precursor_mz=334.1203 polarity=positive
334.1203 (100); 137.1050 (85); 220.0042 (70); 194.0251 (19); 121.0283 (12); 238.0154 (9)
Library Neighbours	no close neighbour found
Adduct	[M+Na]+
Formula	C14H21N3O3S
Fragments	220.0042 C8H7NNaO3S+, 194.0251 C7H9NNaO2S+, 137.1050 C6H14N2Na+
Class	Benzenoids > Benzene and substituted derivatives > Benzenesulfonamides
Groups	sulfonamide; urea; benzene ring
Smiles	Cc1ccc(S(=O)(=O)NC(=O)NN2CCCCCC2)cc1
Name	tolazamide
Instrument	Orbitrap ID-X
Collision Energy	NCE 20%
